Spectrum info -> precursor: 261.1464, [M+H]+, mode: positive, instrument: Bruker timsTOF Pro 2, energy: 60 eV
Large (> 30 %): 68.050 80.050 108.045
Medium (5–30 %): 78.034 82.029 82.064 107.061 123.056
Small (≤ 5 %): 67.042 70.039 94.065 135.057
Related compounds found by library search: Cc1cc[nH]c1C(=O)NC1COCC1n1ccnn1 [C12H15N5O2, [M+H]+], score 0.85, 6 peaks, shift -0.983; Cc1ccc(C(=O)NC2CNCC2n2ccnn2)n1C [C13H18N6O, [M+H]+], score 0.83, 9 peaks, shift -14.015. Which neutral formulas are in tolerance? C12H16N6O (+2.2 ppm), C17H18F2 (+5.6 ppm), C6H18F2N6O3 (-6.6 ppm), C7H16F4N6 (+7.2 ppm); 14 CHNOPSFCl formulas within 10 ppm. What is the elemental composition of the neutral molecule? C12H16N6O. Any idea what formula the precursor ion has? C12H17N6O+. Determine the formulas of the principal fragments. 108.045 C6H6NO+, 80.050 C5H6N+, 68.050 C4H6N+. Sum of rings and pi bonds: 8. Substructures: amide; secondary amine; pyrrolidine. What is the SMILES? Cn1cccc1C(=O)NC1CNCC1n1ccnn1.
